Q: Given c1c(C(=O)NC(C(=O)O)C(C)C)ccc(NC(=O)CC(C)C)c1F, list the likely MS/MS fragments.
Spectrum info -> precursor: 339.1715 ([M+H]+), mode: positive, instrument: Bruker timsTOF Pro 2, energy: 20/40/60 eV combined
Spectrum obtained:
small: m/z 83.0298 90.0346
medium: m/z 110.0407
large: m/z 138.0356 222.0930
